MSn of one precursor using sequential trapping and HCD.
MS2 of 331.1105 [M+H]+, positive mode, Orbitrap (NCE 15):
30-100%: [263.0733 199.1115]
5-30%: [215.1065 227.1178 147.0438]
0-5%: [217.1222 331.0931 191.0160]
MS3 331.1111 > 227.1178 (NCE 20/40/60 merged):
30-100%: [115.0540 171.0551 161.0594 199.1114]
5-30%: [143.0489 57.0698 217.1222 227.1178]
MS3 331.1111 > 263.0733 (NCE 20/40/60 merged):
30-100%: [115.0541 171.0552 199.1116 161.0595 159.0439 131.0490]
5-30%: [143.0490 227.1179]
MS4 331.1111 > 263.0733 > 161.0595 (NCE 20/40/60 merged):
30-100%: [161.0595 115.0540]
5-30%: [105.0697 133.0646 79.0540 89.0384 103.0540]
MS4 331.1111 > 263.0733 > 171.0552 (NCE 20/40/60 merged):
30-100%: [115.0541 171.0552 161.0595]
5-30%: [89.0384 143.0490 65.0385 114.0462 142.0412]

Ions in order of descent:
C17H19N2O3S+ -(C3H4N2)-> C14H15O3S+
{"formula": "C17H18N2O3S", "smiles": "c1cnn(S(=O)(=O)c2ccc3cc(OCCCC)ccc3c2)c1"}
